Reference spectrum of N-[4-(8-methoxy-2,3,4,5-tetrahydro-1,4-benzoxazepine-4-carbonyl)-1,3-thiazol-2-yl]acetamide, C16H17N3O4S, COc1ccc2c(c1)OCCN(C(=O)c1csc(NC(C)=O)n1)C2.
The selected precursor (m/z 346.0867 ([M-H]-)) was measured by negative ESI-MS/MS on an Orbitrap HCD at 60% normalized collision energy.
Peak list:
{"data": {"57.975": 1000, "93.045": 731, "141.012": [216, "C5H5N2OS-"], "83.025": 214, "107.025": 127, "99.002": [106, "C3H3N2S-"], "41.998": [67, "CNO-"], "168.023": [62, "C6H6N3OS-"], "65.014": 57, "114.001": [41, "C4H4NOS-"], "40.019": [40, "C2H2N-"], "126.001": [39, "C5H4NOS-"], "67.030": 38, "81.975": [38, "C3NS-"], "82.029": [31, "C4H4NO-"], "119.025": 25, "58.029": [25, "C2H4NO-"]}}
